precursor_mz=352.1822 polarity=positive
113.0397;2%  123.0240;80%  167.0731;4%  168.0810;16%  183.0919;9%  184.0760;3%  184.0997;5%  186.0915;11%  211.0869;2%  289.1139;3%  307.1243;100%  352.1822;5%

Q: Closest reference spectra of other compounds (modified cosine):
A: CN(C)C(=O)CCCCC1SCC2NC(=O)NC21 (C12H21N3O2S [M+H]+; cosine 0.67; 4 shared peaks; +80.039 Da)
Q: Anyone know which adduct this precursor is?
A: [M+H]+
Q: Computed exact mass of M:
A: 351.1747
Q: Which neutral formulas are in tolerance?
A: C21H22FN3O (+0.7 ppm), C8H21F4N9O2 (-1.5 ppm), C10H25ClF3N7O (-3.4 ppm); 21 CHNOPSFCl formulas within 5 ppm
Q: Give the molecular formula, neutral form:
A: C21H22FN3O
Q: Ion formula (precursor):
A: C21H23FN3O+
Q: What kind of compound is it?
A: Indoles and derivatives / Carbazoles
Q: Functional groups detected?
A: amide; tertiary amine; benzene ring; indole; aryl fluoride
Q: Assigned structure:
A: CN(C)C1CCc2[nH]c3ccc(NC(=O)c4ccc(F)cc4)cc3c2C1
Q: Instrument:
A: Orbitrap ID-X
Q: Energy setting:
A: merged NCE 20/30/60
